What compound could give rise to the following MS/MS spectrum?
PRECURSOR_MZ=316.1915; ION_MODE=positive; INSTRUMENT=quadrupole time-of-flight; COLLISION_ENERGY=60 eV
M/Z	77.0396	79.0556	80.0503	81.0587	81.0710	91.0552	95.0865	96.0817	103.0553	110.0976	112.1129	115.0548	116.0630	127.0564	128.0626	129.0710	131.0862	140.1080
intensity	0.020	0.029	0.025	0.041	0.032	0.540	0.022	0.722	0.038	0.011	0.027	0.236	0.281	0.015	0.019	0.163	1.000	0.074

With [M+H]+ as the ion type, we get M = 316.1915 - 1.0073 = 315.1842.
17 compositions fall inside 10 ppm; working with C19H25NO3 (+2.5 ppm; RDBE 8).
Can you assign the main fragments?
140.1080 C8H14NO+, loss of C11H12O2
131.0862 C10H11+, loss of C9H15NO3
129.0710 C10H9+, loss of C9H17NO3
116.0630 C9H8+, loss of C10H18NO3
115.0548 C9H7+, loss of C10H19NO3
96.0817 C6H10N+, loss of C13H16O3
91.0552 C7H7+, loss of C12H19NO3; benzyl/tropylium
Fragments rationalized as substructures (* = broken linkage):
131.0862 *Cc1ccc2c(c1)CCC2
129.0710 *Cc1ccc2c(c1)CCC2
116.0630 *c1ccc2c(c1)CCC2
115.0548 *c1ccc2c(c1)CCC2
Identified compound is 3-{1-[2-(2,3-dihydro-1H-inden-5-yl)acetyl]piperidin-3-yl}propanoic acid; C19H25NO3; O=C(O)CCC1CCCN(C(=O)Cc2ccc3c(c2)CCC3)C1
Note: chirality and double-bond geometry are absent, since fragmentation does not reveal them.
